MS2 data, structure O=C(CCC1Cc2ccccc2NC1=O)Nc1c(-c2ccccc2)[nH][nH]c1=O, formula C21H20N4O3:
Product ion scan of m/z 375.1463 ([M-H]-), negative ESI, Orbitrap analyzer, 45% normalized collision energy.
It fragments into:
[228.0770, 39%][C12H10N3O2-] [216.0770, 30%][C11H10N3O2-] [200.0707, 10%][C12H10NO2-] [174.0666, 66%][C9H8N3O-] [172.0758, 17%][C11H10NO-] [160.0761, 15%][C10H10NO-] [158.0606, 26%][C10H8NO-] [147.0445, 25%] [146.0604, 100%][C9H8NO-] [144.0448, 19%][C9H6NO-] [118.0657, 66%][C8H8N-] [101.0391, 14%][C8H5-] [70.0293, 13%][C3H4NO-] [58.0293, 29%][C2H4NO-] [41.9980, 35%][CNO-]
